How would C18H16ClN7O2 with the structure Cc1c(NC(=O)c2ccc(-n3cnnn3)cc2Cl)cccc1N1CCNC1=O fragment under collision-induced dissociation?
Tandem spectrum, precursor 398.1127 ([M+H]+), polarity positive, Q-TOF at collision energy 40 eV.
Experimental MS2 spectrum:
179.0014 100
192.1143 22 C10H14N3O+
175.0864 15 C10H11N2O+
106.0659 10 C7H8N+
151.0066 8
282.0669 6
123.9964 5 C6H3ClN+
147.0935 3
148.0743 2 C9H10NO+
